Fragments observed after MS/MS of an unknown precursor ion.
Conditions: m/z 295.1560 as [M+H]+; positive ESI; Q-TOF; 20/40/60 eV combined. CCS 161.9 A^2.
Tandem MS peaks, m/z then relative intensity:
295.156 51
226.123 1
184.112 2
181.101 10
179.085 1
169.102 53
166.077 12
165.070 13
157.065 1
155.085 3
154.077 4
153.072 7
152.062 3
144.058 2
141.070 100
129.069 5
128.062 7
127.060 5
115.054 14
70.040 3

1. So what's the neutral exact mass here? 294.1481
2. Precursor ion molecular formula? C17H19N4O+
3. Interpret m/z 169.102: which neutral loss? C4H6N4O
4. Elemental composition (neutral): C17H18N4O
5. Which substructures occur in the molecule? amide; benzene ring
6. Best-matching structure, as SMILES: CC(Cc1ccc2ccccc2c1)NC(=O)Cn1cncn1
